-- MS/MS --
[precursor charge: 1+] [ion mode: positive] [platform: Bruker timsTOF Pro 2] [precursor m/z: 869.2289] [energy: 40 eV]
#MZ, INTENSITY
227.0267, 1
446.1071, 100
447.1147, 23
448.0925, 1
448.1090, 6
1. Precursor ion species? [2M+Na]+
2. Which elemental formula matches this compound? C21H21N5OS2
3. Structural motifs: thioether; benzene ring; thiophene; pyrimidine
4. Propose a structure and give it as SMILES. CC1CCc2c(sc3nc(SC(C)c4nc5ccccc5c(=O)[nH]4)nc(N)c23)C1
